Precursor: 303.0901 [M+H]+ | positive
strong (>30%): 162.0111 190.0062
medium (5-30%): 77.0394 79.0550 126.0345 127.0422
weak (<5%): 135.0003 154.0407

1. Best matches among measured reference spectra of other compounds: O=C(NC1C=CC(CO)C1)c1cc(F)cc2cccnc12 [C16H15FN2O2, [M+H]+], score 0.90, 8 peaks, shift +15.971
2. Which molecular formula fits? C16H15ClN2O2
3. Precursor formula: C16H16ClN2O2+
4. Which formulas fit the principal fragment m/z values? 190.0062 C10H5ClNO+; 162.0111 C9H5ClN+; 127.0422 C9H5N+
5. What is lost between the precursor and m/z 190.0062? C6H11NO
6. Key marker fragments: 77.0394 = phenyl
7. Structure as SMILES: O=C(NC1C=CC(CO)C1)c1cc(Cl)cc2cccnc12
8. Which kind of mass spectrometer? Bruker timsTOF Pro 2
9. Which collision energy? 60 eV
10. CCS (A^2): 167.4
